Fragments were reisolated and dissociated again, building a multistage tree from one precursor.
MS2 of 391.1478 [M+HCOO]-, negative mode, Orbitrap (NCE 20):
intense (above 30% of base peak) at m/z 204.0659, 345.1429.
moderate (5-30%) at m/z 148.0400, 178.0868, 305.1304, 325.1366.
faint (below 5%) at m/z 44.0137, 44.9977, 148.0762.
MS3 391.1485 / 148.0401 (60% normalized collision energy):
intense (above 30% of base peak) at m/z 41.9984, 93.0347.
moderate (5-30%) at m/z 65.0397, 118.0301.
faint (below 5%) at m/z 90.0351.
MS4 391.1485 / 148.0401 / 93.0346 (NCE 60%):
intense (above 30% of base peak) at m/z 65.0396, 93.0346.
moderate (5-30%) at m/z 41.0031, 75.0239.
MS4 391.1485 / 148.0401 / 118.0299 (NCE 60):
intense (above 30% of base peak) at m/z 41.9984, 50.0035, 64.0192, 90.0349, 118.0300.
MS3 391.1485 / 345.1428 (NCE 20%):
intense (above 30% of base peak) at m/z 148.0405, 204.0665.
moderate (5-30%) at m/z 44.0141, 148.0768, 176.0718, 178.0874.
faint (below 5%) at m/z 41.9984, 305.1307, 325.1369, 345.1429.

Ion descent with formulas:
C17H22F3N2O5-, minus C9H16F3NO3 gives C8H6NO2-, minus C2HNO gives C6H5O-
C17H22F3N2O5-, minus C9H16F3NO3 gives C8H6NO2-, minus CH2O gives C7H4NO-
C17H22F3N2O5-, minus CH2O2 gives C16H20F3N2O3-
FORMULA: C16H21F3N2O3
SMILES: CC(C)C(NC(=O)NC1c2ccccc2OCC1CO)C(F)(F)F
